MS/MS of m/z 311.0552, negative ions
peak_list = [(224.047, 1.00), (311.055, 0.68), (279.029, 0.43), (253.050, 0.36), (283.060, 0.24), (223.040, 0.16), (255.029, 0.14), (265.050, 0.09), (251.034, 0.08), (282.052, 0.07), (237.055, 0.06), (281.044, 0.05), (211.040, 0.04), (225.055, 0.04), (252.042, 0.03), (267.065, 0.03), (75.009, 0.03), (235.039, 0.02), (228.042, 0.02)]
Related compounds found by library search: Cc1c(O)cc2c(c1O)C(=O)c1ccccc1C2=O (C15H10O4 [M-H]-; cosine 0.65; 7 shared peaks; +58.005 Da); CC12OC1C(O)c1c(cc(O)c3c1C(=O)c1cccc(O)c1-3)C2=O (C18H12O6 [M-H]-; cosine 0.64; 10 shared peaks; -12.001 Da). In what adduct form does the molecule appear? [M-H]-. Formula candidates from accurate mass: C17H12O6 (-2.9 ppm), C13H8F4N4O (-3.0 ppm), C8H14FN4O6P (-3.3 ppm), C13H9ClN8 (-4.5 ppm); 37 CHNOPSFCl formulas within 5 ppm. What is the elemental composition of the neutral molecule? C17H12O6. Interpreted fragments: 283.060 C16H11O5-, 279.029 C16H7O5-, 253.050 C15H9O4-, 224.047 C14H8O3-, 223.040 C14H7O3-. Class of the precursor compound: Anthracenecarboxylic acids and derivatives. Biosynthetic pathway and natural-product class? Polyketides; Polycyclic aromatic polyketides. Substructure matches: ester; ketone; phenol; methoxy; benzene ring. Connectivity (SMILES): COC(=O)c1c(O)cc2c(c1C)C(=O)c1c(O)cccc1C2=O. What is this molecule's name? aloesaponarin I. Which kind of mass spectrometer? Orbitrap ID-X. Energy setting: 45% (normalized).
